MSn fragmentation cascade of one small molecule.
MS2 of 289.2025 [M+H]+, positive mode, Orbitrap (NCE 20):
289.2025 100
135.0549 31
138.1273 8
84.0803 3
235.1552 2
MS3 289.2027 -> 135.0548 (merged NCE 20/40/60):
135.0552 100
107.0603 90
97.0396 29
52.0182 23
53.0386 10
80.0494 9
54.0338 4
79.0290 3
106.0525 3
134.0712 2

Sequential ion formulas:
C16H25N4O+ -(C9H18N2)-> C7H7N2O+
Formula	C16H24N4O
Smiles	C1CC1CN1CCC(NC(=O)CCc2cnccn2)CC1
